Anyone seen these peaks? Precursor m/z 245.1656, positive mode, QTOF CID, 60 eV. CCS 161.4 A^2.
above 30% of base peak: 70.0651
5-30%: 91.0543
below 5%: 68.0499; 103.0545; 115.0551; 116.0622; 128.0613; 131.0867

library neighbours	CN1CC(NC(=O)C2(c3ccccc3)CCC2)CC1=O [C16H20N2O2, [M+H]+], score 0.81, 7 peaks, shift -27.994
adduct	[M+H]+
candidate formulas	C12H21FN2O2 (-1.6 ppm), C15H20N2O (+3.1 ppm), C13H25O2P (-3.7 ppm), C14H25ClO (-4.4 ppm), C10H20F4N2 (+8.4 ppm); 6 CHNOPSFCl formulas within 10 ppm
formula	C15H20N2O
fragments	116.0622 C9H8+, 91.0543 C7H7+, 70.0651 C4H8N+, 68.0499 C4H6N+
diagnostic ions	91.0543 = benzyl/tropylium, 70.0651 = pyrrolinium (proline/pyrrolidine immonium)
name	3-phenyl-1-[(2S)-pyrrolidine-2-carbonyl]pyrrolidine
smiles	O=C(C1CCCN1)N1CCC(c2ccccc2)C1
